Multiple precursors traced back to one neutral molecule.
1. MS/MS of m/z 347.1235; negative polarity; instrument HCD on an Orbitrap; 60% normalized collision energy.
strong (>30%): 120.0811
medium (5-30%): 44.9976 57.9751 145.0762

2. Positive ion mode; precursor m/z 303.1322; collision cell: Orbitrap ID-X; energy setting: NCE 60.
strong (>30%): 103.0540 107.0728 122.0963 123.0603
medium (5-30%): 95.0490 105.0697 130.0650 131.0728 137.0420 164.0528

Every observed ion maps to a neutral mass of 302.1253 from 347.1235 as [M+HCOO]-; 302.1249 from 303.1322 as [M+H]+.
Q: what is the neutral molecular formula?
C17H19FN2S
What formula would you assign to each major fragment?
from the [M+HCOO]- precursor, 57.9751 CNS-
Structure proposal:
Cc1ccc(C)c(NC(=S)NCCc2ccc(F)cc2)c1
